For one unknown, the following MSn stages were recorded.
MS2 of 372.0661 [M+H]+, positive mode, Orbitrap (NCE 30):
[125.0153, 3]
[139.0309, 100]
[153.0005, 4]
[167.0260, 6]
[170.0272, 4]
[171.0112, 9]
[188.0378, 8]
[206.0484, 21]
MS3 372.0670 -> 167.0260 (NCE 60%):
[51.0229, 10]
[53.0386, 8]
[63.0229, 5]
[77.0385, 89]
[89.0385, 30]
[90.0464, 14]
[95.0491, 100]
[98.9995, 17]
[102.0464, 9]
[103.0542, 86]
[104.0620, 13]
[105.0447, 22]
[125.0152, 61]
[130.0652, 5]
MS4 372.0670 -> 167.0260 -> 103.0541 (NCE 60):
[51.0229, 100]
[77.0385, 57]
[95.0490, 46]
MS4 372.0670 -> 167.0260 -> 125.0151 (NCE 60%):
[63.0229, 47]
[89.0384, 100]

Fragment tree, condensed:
C16H19ClNO5S+ -(C7H11NO4S)-> C9H8ClO+ -(CHClO)-> C8H7+
C16H19ClNO5S+ -(C7H11NO4S)-> C9H8ClO+ -(C2H2O)-> C7H6Cl+
1. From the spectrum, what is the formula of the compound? C16H18ClNO5S
2. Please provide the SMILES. O=C(O)C1CCS(=O)(=O)C12CN(C(=O)CCc1ccccc1Cl)C2
3. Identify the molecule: 2-[3-(2-chlorophenyl)propanoyl]-5,5-dioxo-5lambda6-thia-2-azaspiro[3.4]octane-8-carboxylic acid
